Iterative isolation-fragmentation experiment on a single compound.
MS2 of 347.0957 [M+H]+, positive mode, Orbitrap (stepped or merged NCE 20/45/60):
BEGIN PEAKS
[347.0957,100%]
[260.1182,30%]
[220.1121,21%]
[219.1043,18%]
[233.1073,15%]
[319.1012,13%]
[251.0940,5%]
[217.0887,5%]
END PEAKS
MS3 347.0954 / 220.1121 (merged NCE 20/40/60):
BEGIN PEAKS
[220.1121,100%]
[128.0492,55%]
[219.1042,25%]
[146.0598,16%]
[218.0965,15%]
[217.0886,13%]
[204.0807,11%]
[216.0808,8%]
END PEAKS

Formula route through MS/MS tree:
C19H15N4OS+, minus C3HN3OS gives C16H14N+
What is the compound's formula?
C19H14N4OS
Proposed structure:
Cc1ccccc1-c1cc(C(=O)Nc2nncs2)c2ccccc2n1
